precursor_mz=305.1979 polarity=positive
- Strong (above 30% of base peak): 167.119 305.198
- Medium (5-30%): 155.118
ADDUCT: [M+H]+
FORMULA: C16H24N4O2
RDBE: 7
SMILES: COCCn1nc(C)c(CNC(=O)C2(C#N)CCCC2)c1C
INSTRUMENT: Bruker timsTOF Pro 2
COLLISION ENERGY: 20 eV
CCS: 176.2
